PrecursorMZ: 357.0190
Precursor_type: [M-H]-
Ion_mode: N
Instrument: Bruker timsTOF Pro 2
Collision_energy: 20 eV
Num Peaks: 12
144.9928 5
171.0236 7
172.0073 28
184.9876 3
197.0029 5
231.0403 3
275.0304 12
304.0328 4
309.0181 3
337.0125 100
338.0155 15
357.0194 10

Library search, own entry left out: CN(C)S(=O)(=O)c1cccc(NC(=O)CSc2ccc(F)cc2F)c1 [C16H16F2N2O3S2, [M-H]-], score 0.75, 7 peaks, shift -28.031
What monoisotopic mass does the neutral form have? 358.0257
What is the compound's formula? C14H12F2N2O3S2
Annotate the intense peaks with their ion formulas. 337.0125 C14H10FN2O3S2-; 197.0029 C7H5N2O3S-; 184.9876 C8H3F2OS-; 171.0236 C6H7N2O2S-; 144.9928 C6H3F2S-
Top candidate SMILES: S(N)(=O)(=O)c1ccc(NC(=O)CSc2ccc(F)cc2F)cc1
